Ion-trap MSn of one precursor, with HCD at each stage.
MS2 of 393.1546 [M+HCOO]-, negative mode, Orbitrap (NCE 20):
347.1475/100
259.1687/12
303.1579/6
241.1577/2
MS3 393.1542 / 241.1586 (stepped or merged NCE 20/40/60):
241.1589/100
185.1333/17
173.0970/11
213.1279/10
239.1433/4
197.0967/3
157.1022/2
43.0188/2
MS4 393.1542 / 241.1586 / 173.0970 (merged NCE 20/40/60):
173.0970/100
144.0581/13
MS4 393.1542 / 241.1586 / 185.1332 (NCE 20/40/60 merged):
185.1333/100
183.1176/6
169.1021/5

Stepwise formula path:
C20H25O8-, minus C3H4O7 gives C17H21O-, minus C5H8 gives C12H13O-
C20H25O8-, minus C3H4O7 gives C17H21O-, minus C3H4O gives C14H17-
Based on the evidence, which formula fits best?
C19H24O6
What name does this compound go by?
Gibberellin A54
Translate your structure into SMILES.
C1(=O)OC23C(O)CC(O)C1(C)C2C(C(=O)O)C12CC(=C)C(CCC13)C2
Which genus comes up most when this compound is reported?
Gibberella
